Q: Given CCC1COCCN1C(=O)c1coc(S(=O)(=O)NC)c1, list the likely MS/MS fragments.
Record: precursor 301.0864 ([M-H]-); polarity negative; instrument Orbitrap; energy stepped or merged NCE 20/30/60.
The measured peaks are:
> 30 %: 301.0865
5–30 %: 67.0184 / 68.9977 / 111.0083 / 140.0351 / 163.0508 / 208.0974 / 222.1008
≤ 5 %: 41.9982 / 63.9620 / 64.9698 / 65.0028 / 93.9965 / 96.0451 / 182.0817
